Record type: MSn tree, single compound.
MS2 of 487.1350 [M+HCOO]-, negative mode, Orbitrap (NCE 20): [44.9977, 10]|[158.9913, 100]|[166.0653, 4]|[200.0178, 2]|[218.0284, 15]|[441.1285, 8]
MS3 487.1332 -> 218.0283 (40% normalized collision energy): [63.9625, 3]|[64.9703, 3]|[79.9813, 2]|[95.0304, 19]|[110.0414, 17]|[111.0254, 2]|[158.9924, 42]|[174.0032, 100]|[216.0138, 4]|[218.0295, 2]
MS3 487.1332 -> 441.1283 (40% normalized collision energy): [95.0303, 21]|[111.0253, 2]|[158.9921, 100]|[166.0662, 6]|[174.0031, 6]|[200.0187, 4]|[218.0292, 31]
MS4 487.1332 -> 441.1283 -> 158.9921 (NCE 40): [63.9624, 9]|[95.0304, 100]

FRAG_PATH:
C24H24FN2O6S- -(C13H16FNO4)-> C11H8NO2S-
C24H24FN2O6S- -(CH2O2)-> C23H22FN2O4S- -(C17H18N2O2)-> C6H4FO2S-
FORMULA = C23H23FN2O4S
SMILES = O=S(=O)(c1ccc(F)cc1)N(CCO)CC(O)Cn1c2ccccc2c2ccccc21
